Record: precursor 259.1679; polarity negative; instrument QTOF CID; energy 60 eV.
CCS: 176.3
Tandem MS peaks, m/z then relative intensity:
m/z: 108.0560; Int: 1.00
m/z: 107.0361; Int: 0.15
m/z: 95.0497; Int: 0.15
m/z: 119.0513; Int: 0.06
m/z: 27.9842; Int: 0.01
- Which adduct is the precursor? [M-H]-
- What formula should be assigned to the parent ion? C13H19N6-
- Product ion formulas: 108.0560 C5H6N3-; 107.0361 C4H3N4-; 95.0497 C4H5N3-
- Formula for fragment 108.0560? C5H6N3-
- Anyone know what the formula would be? C13H20N6
- Total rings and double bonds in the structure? 7
- Deduced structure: Cc1nc(C2CCCCN2Cc2ccnn2C)n[nH]1
